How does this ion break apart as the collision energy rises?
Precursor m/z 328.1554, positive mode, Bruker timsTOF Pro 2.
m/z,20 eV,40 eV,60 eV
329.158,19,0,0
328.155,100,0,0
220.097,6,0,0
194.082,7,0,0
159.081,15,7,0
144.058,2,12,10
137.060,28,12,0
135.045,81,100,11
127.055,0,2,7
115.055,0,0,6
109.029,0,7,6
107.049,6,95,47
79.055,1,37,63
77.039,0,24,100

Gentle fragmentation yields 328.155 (C19H22NO4+) as the main ion, while stronger fragmentation makes 77.039 (C6H5+) the main ion.
Question: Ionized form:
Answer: [M+H]+
Question: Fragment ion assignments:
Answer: 159.081 C11H11O+, 144.058 C10H8O+, 137.060 C8H9O2+, 135.045 C8H7O2+, 107.049 C7H7O+, 79.055 C6H7+, 77.039 C6H5+
Question: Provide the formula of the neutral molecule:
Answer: C19H21NO4
Question: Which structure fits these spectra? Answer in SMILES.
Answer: COc1cccc(C2CC(O)CN2C(=O)c2ccoc2C2CC2)c1
